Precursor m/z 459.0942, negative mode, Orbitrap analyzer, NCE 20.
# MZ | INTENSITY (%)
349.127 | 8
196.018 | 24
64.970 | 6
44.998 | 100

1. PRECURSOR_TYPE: [M+HCOO]-
2. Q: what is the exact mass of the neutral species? 414.0962
3. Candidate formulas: C20H16F2N4O2S (-0.5 ppm), C24H21Cl2FO (+1.6 ppm), C16H20Cl2N6O3 (-3.4 ppm), C27H20Cl2 (+4.3 ppm); 122 CHNOPSFCl formulas within 5 ppm
4. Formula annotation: C20H16F2N4O2S
5. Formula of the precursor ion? C21H17F2N4O4S-
6. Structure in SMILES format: Cc1nnc2ccc(S(=O)(=O)N(Cc3ccccc3)c3cc(F)cc(F)c3)cn12
